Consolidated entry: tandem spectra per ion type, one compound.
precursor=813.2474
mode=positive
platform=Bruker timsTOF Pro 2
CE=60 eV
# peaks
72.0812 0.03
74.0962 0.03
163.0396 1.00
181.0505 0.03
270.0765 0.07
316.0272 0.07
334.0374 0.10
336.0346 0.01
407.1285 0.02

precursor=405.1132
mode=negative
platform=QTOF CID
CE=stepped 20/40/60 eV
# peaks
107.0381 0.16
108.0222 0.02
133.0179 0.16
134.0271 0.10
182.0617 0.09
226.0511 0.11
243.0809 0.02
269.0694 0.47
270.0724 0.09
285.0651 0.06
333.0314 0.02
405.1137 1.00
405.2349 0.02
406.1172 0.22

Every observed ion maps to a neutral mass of 406.1201 from 813.2474 as [2M+H]+; 406.1205 from 405.1132 as [M-H]-.
1. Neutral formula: C19H22N2O6S
2. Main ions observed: from the [2M+H]+ precursor, 316.0272 C15H10NO5S+, 270.0765 C15H12NO4+, 163.0396 C9H7O3+, 74.0962 C4H12N+
3. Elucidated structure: CCN(CC)S(=O)(=O)c1ccc(O)c(NC(=O)c2cccc3c2OCCO3)c1
